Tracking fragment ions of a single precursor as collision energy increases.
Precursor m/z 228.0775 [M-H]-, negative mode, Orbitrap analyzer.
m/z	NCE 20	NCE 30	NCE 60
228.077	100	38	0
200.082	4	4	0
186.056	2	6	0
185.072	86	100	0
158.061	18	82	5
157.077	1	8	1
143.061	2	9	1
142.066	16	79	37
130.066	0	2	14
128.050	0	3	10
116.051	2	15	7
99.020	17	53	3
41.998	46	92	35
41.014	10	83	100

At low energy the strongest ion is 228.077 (C12H10N3O2-), but at high energy 41.014 (CHN2-) outgrows it.
{"fragments": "185.072 C11H9N2O-; 158.061 C10H8NO-; 142.066 C10H8N-; 130.066 C9H8N-; 128.050 C9H6N-; 116.051 C8H6N-; 99.020 C3H3N2O2-; 41.998 CNO-", "formula": "C12H11N3O2", "smiles": "NC1=NC(=O)C(Cc2c[nH]c3ccccc23)O1", "name": "(5R)-2-imino-5-(1H-indol-3-ylmethyl)-5H-1,3-oxazol-4-ol"}
